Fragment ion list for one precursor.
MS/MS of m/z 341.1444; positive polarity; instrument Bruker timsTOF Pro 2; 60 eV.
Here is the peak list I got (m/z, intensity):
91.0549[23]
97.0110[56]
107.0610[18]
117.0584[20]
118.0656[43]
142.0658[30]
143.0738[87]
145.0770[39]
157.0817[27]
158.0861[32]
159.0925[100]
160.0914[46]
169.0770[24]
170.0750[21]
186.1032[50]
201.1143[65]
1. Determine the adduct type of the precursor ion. [M+H]+
2. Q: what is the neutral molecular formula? C18H20N4OS
3. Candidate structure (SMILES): Cc1cc(C)n(-c2ccc(CNC(=O)CCc3ccsc3)cn2)n1
